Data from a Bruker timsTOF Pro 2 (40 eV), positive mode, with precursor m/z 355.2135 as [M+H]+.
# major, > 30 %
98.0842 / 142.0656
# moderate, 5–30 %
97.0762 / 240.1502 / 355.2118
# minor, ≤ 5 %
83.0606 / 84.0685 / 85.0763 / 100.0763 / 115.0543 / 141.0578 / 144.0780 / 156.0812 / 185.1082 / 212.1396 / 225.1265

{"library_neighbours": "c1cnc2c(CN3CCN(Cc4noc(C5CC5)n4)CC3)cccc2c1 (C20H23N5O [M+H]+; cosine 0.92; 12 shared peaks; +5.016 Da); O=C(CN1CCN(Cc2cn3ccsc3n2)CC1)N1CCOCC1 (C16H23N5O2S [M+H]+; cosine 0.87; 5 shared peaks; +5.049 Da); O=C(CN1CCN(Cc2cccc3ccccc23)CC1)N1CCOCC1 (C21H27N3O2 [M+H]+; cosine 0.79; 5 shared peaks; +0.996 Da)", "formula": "C20H26N4O2", "fragments": "240.1502 C15H18N3+, 156.0812 C11H10N+, 142.0656 C10H8N+, 98.0842 C5H10N2+, 97.0762 C5H9N2+", "groups": "amide, tertiary amine, benzene ring, pyridine, piperazine, morpholine", "smiles": "O=C(CN1CCN(Cc2cccc3cccnc23)CC1)N1CCOCC1"}
